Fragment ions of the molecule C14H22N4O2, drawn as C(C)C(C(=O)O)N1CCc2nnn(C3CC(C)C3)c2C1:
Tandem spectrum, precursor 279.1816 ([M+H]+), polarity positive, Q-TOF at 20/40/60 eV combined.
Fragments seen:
70.0654 11 C4H8N+
88.0758 10 C4H10NO+
96.0561 16 C4H6N3+
116.0711 22 C5H10NO2+
137.1083 5
165.1140 17 C8H13N4+
211.1198 55 C9H15N4O2+
279.1824 100 C14H23N4O2+
Ion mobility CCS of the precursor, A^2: 167.1
